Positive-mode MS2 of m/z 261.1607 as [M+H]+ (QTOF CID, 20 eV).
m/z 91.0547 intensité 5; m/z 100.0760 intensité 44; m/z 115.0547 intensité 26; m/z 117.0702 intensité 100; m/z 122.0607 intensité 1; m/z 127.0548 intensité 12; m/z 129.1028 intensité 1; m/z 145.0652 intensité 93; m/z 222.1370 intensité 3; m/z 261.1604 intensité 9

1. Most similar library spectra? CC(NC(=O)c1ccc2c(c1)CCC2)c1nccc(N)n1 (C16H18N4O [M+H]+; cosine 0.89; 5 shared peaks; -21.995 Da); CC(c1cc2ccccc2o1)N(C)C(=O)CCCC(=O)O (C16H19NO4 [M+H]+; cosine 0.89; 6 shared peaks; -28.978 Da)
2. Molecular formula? C15H20N2O2
3. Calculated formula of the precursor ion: C15H21N2O2+
4. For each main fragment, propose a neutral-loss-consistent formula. 145.0652 C10H9O+, 127.0548 C10H7+, 117.0702 C9H9+, 115.0547 C9H7+, 100.0760 C5H10NO+
5. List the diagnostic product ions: 91.0547 = benzyl/tropylium
6. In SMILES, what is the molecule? C#CCOc1ccccc1CNC(=O)N(C)C(C)C
